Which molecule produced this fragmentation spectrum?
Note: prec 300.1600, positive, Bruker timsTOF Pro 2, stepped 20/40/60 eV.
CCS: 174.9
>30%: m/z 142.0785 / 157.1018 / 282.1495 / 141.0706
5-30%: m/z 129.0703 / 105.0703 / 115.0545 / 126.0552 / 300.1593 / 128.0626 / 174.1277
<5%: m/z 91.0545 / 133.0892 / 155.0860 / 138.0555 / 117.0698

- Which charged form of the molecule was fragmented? [M+H]+
- Give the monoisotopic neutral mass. 299.1521
- Identify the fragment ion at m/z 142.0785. C11H10+
- Which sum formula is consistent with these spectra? C18H21NO3
- Unsaturation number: 9
- Groups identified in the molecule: carboxylic acid, amide, benzene ring, piperidine, pyrrolidine
- Connectivity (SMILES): N1(C(=O)C2CCC2C(=O)O)CC2CC2(c2ccc(C)cc2)C1
